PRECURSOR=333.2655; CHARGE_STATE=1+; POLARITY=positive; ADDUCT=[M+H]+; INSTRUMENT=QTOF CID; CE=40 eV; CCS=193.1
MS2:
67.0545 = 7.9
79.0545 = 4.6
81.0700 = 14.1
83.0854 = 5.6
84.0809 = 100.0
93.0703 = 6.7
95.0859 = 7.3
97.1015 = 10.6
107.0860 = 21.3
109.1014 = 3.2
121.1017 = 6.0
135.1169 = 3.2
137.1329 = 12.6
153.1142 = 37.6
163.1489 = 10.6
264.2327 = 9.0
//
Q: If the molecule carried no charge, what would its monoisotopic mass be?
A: 332.2576
Q: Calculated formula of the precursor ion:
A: C19H33N4O+
Q: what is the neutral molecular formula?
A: C19H32N4O
Q: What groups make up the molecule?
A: amide; piperidine
Q: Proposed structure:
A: CC(C)(C)C1CCC(CC(=O)N2CCC(n3cncn3)CC2)CC1
